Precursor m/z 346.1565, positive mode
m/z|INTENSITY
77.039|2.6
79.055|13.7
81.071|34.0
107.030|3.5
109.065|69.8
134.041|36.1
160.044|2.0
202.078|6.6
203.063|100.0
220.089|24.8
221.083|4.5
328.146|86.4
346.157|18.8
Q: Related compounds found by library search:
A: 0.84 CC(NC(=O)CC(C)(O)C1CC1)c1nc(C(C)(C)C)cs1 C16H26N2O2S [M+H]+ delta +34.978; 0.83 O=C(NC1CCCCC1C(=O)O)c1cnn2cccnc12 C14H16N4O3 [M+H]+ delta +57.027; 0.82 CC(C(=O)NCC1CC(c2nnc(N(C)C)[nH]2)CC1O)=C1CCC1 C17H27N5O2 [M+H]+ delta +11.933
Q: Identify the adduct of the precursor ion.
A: [M+H]+
Q: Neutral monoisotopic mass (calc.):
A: 345.1489
Q: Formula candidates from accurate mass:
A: C19H24NO3P (-0.5 ppm), C18H20FN3O3 (+1.0 ppm), C11H25F2N5OS2 (+6.9 ppm), C12H29Cl2N5S (-8.3 ppm), C10H21F2N5O6 (+9.4 ppm); 56 CHNOPSFCl formulas within 10 ppm
Q: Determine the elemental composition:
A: C18H20FN3O3
Q: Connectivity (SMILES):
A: Cn1nc(C(=O)NC2CCCCC2C(=O)O)cc1-c1ccc(F)cc1
Q: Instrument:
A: Bruker timsTOF Pro 2
Q: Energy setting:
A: 20/40/60 eV combined
Q: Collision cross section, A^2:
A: 185.2
